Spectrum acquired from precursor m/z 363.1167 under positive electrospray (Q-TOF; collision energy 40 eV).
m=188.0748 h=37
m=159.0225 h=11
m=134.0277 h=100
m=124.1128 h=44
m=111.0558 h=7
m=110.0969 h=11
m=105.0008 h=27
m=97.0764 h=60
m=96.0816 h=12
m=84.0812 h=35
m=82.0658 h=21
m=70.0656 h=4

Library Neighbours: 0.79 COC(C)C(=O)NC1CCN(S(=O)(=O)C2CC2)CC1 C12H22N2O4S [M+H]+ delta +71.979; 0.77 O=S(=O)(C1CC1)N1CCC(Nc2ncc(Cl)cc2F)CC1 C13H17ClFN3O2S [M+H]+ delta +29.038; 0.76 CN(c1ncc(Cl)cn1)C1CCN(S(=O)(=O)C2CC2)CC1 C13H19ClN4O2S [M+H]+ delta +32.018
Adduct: [M+H]+
Formula: C13H22N4O4S2
Diagnostic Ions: 84.0812 = tetrahydropyridinium (piperidine type)
Smiles: c1(S(=O)(=O)NC2CCCN(S(=O)(=O)C3CC3)C2)c(C)cnn1C
